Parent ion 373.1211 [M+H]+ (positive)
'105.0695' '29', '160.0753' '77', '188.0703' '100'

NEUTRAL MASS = 372.1144
CANDIDATE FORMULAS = C19H20N2O4S (-1.5 ppm), C21H21ClO4 (+2.7 ppm), C13H22ClF5O4 (+3.1 ppm), C10H19F2N6O5P (+4.2 ppm), C11H18F6N2O5 (+4.9 ppm); 68 CHNOPSFCl formulas within 5 ppm
FORMULA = C19H20N2O4S
FRAGMENTS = 188.0703 C11H10NO2+; 160.0753 C10H10NO+; 105.0695 C8H9+
SMILES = Cc1ccccc1CS(=O)(=O)NC(=O)CN1CCc2ccccc2C1=O
INSTRUMENT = Orbitrap ID-X
COLLISION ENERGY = NCE 20%
